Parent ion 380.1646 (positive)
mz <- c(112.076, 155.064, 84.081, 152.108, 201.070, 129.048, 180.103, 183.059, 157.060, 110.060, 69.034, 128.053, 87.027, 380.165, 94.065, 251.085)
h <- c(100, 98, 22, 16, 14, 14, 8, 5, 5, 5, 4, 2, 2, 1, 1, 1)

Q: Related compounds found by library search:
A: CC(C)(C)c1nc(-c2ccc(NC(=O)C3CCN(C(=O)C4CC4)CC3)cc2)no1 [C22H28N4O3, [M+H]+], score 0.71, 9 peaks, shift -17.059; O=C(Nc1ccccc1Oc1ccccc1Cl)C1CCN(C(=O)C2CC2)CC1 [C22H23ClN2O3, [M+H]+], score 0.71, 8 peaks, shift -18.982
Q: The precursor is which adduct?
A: [M+H]+
Q: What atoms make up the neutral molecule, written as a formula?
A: C18H25N3O4S
Q: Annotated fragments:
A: 155.064 C7H11N2S+; 152.108 C9H14NO+; 129.048 C5H9N2S+; 112.076 C6H10NO+; 84.081 C5H10N+
Q: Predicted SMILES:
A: Cc1nc(NC(=O)C(C)OC(=O)C2CCN(C(=O)C3CC3)CC2)sc1C
Q: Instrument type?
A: Bruker timsTOF Pro 2
Q: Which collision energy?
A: 40 eV
Q: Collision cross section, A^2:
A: 183.8
